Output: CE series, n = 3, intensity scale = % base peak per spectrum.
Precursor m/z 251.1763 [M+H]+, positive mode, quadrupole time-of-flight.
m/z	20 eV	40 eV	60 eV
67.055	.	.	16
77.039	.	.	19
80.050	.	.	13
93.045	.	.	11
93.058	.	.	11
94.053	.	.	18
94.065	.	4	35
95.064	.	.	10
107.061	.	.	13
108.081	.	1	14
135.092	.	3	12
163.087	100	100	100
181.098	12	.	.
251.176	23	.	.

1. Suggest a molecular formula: C14H22N2O2
2. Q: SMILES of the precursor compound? Cc1nc(C(=O)OCC(C)(C)C)c2n1CCCC2
